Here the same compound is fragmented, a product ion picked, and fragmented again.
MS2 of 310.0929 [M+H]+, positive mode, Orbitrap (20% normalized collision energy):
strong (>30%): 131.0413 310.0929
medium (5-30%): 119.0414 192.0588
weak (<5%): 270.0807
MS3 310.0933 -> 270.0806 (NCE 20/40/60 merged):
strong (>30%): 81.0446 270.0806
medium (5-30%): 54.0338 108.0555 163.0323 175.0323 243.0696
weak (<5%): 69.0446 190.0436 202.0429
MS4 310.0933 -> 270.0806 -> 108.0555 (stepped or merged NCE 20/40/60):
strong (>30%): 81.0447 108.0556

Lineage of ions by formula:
C13H14F2N5S+ -(F2H2)-> C13H12N5S+ -(C8H6N2S)-> C5H6N3+
Question: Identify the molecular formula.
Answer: C13H13F2N5S
Question: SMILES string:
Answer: FC(F)n1ccnc1CNc1ncnc2sc(C)c(C)c12
